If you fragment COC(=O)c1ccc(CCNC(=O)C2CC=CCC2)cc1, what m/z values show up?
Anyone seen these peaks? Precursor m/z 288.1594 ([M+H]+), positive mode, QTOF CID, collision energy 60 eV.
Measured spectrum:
65.0385 = 2 "C5H5+", 77.0388 = 61 "C6H5+", 79.0542 = 8 "C6H7+", 81.0701 = 7 "C6H9+", 91.0545 = 37 "C7H7+", 102.0469 = 5 "C8H6+", 103.0547 = 100 "C8H7+", 105.0691 = 4 "C8H9+", 115.0550 = 6 "C9H7+", 117.0704 = 5 "C9H9+", 131.0499 = 26 "C9H7O+"
